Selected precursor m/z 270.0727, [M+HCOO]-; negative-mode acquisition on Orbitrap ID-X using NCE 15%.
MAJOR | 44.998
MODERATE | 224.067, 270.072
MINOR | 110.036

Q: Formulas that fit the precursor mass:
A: C7H13F2N3OS (-1.1 ppm), C9H11N3O4 (-2.0 ppm), C10H12FN3S (+4.0 ppm), C9H17ClFNS (-4.1 ppm)
Q: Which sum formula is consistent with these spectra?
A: C9H11N3O4
Q: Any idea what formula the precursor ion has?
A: C10H12N3O6-
Q: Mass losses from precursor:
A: CH2O2 (formic acid from the adduct) to 224.067
Q: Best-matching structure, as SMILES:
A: N=c1ccn2c(n1)OC1C(O)C(CO)OC12
